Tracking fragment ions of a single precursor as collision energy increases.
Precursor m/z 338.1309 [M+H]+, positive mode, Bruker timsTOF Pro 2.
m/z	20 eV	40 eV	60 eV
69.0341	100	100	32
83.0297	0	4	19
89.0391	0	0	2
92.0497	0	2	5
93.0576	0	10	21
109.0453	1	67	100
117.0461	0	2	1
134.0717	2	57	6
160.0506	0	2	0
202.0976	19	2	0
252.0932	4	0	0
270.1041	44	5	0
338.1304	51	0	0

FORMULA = C19H16FN3O2
SMILES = c1(-c2noc(C3CC3)n2)cccc(NC(=O)Cc2cccc(F)c2)c1
